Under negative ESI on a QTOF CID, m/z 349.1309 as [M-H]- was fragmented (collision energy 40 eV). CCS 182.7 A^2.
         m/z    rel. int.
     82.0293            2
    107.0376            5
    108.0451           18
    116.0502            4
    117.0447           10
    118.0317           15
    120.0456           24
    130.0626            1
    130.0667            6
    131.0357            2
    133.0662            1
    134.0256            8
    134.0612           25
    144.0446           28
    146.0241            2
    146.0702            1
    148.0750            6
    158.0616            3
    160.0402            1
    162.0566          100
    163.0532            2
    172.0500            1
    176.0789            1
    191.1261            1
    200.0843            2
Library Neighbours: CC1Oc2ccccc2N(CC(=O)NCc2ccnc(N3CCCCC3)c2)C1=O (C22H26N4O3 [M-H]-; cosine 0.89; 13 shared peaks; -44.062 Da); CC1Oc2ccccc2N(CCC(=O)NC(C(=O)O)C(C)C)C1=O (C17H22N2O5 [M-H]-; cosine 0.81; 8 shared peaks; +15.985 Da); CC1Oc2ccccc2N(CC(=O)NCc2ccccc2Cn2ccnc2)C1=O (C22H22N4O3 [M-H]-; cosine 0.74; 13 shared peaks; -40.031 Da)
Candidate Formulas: C19H18N4O3 (+0.8 ppm), C17H23N2O4P (-3.9 ppm), C14H26F4OS2 (+5.9 ppm), C15H22N6S2 (+9.8 ppm); 76 CHNOPSFCl formulas within 10 ppm
Formula: C19H18N4O3
Groups: amide, lactam, benzene ring, pyridine, imidazole
Smiles: c1cc(CNC(=O)CN2C(=O)C(C)Oc3ccccc32)cc2nccn12
